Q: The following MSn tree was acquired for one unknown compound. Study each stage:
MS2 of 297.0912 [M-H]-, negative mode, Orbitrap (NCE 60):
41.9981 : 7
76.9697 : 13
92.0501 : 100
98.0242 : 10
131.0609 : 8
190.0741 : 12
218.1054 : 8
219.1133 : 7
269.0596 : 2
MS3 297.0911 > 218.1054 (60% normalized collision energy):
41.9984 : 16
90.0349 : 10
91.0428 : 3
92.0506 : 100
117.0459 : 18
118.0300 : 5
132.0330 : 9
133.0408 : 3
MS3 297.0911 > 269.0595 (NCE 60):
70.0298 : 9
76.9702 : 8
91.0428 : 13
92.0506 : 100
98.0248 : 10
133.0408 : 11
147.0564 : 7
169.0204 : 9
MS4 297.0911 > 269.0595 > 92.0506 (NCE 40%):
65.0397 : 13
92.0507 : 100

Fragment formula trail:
C13H17N2O4S- -(CH3O2S)-> C12H14N2O2-
C13H17N2O4S- -(C2H4)-> C11H13N2O4S- -(C5H7NO4S)-> C6H6N-
Formula: C13H18N2O4S
Smiles: CS(=O)(=O)Nc1ccc(C(=O)NCC2(O)CCC2)cc1
